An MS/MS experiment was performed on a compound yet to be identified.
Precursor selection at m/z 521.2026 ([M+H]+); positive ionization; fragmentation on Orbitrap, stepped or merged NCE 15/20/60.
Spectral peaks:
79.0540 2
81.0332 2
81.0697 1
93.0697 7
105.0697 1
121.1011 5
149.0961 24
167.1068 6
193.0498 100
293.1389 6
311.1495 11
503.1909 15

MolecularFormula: C26H32O11
Identify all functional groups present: ester, phenol, alcohol, glycoside, benzene ring
Compound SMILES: Cc1cc(=O)c2c(O)cc(OC3OC(COC(=O)C4=CCC(C(C)(C)O)CC4)C(O)C(O)C3O)cc2o1
Proposed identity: cypellocarpin C
Which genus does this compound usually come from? Eucalyptus
